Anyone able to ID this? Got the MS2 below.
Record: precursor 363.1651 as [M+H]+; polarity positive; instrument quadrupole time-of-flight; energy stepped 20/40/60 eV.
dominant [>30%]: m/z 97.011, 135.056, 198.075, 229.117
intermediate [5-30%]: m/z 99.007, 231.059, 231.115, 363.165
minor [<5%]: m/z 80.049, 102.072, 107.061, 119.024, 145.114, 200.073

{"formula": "C18H23FN4OS", "smiles": "Cc1cnccc1NC(=O)N(C)CC1CC(F)CN1Cc1cccs1"}
